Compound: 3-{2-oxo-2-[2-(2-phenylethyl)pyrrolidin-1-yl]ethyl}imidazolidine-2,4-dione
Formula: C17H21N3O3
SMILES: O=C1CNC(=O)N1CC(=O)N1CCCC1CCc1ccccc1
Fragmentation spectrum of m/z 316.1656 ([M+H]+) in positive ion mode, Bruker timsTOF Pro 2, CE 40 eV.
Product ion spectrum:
intense (30-100%) at m/z 91.055 [C7H7+], 113.035 [C4H5N2O2+], 117.070 [C9H9+], 85.040 [C3H5N2O+].
moderate (5-30%) at m/z 176.144 [C12H18N+], 141.030 [C5H5N2O3+], 131.086 [C10H11+], 115.055 [C9H7+], 81.070 [C6H9+], 105.070 [C8H9+].
faint (0-5%) at m/z 159.118 [C12H15+], 79.055 [C6H7+].
CCS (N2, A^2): 170.5
